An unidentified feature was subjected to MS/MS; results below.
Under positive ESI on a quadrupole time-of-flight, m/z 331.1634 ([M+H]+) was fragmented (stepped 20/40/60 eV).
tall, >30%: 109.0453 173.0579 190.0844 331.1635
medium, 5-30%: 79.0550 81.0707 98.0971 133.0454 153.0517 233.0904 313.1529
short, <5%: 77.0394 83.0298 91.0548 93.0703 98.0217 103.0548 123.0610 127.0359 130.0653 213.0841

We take [M+H]+, so the intact neutral weighs 331.1634 - 1.0073 = 330.1561 Da.
Of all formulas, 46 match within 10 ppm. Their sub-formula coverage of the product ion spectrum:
C11H19FN8O3 -0.9 ppm, 100%
C16H21F3N2O2 +1.9 ppm, 100%
C16H24F2N2OS -4.9 ppm, 82%
Tie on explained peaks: C16H21F3N2O2 vs C11H19FN8O3. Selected C16H21F3N2O2 at +1.9 ppm, RDBE 6.
Taking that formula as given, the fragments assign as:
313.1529 C16H20F3N2O+, loss of water (H2O)
233.0904 C10H12F3N2O+, loss of C6H10O
190.0844 C9H11F3N+, loss of C7H11NO2
173.0579 C9H8F3+, loss of C7H14N2O2
133.0454 C9H6F+, loss of C7H16F2N2O2
98.0971 C6H12N+, loss of C10H10F3NO2
91.0548 C7H7+, loss of C9H15F3N2O2; benzyl/tropylium
81.0707 C6H9+, loss of C10H13F3N2O2
The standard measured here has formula C16H21F3N2O2 and structure O=C(NC1CCC(O)CC1)NC(Cc1ccccc1)C(F)(F)F.
